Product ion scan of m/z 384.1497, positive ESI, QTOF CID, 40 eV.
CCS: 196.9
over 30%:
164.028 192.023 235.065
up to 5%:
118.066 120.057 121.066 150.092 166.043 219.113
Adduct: [M+H]+
Formula: C19H21N5O2S
Smiles: COc1ccccc1C1CNCCN1C(=O)c1cnc(-c2cnn(C)c2)s1
